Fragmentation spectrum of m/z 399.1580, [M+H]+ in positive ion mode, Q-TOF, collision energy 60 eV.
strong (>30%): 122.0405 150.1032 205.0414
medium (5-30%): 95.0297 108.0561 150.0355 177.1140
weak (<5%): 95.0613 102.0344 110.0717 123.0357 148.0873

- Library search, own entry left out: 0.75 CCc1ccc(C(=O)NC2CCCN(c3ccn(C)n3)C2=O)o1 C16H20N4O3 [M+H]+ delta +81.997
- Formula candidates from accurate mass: C19H19FN6O3 (+1.1 ppm), C13H26F4N2O5S (+2.2 ppm), C16H20F6N4O (-8.6 ppm), C11H26F3N4O6P (-8.7 ppm), C18H26ClF3O4 (+8.9 ppm); 141 CHNOPSFCl formulas within 10 ppm
- Which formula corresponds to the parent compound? C19H19FN6O3
- Structure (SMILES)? Cn1cc(N2CCCC(NC(=O)c3nn(-c4ccccc4F)cc3O)C2=O)cn1
- What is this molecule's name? 1-(2-fluorophenyl)-4-hydroxy-N-[1-(1-methyl-1H-pyrazol-4-yl)-2-oxopiperidin-3-yl]-1H-pyrazole-3-carboxamide
